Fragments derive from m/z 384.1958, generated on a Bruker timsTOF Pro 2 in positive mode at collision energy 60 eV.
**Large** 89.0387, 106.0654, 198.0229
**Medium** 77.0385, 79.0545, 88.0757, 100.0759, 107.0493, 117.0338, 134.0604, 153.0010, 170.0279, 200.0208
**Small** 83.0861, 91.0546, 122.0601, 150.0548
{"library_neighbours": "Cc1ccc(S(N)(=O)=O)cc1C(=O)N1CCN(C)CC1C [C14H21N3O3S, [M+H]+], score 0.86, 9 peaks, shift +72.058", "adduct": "[M+H]+", "neutral_mass": "383.1879", "formula": "C18H29N3O4S", "precursor_ion": "C18H30N3O4S+", "smiles": "Cc1ccc(S(N)(=O)=O)cc1C(=O)NCC(CC(C)C)N1CCOCC1", "name": "2-methyl-N-[4-methyl-2-(morpholin-4-yl)pentyl]-5-sulfamoylbenzamide"}
